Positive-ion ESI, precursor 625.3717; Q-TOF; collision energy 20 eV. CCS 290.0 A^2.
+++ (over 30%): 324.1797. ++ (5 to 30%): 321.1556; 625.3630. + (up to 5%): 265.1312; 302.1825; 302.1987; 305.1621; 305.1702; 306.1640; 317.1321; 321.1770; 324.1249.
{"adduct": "[2M+Na]+", "neutral_mass": "301.1903", "formula": "C16H23N5O", "groups": "amide, piperidine", "smiles": "Cc1nc(C2CCCCN2C(=O)c2cccn2C(C)C)n[nH]1"}
